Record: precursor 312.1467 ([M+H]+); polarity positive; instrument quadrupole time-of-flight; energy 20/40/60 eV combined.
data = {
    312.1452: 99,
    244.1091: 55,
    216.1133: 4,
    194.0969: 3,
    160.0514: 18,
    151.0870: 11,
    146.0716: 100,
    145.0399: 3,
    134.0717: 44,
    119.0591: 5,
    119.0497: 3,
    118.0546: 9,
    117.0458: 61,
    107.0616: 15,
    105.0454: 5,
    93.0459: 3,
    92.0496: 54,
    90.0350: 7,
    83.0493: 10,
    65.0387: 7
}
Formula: C16H17N5O2
Rdbe: 11
Groups: pyridine; imidazole
Smiles: Cc1ncccc1-c1noc(C2OCCC2Cn2ccnc2)n1
Name: 3-{5-[(2S,3S)-3-[(1H-imidazol-1-yl)methyl]oxolan-2-yl]-1,2,4-oxadiazol-3-yl}-2-methylpyridine
